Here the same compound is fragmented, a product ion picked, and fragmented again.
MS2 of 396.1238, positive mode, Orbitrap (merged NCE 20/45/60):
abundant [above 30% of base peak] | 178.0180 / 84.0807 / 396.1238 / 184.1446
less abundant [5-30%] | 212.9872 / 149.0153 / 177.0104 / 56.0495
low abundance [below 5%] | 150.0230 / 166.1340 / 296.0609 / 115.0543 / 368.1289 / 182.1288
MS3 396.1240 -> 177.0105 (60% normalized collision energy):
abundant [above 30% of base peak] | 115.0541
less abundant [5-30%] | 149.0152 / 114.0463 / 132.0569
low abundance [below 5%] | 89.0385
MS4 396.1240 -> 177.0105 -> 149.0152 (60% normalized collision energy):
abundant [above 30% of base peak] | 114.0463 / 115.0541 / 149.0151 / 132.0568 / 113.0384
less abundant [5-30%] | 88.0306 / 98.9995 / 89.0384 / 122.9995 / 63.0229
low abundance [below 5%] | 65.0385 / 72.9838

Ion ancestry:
C19H24Cl2N3O2+ -(C9H18ClN3O)-> C10H6ClO+ -(CO)-> C9H6Cl+
How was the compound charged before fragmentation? [M+H]+
Which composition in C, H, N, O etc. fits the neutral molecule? C19H23Cl2N3O2
Q: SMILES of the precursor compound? O=C(C1CC1c1ccc(Cl)cc1Cl)N1CCCC(N2CCNCC2=O)C1
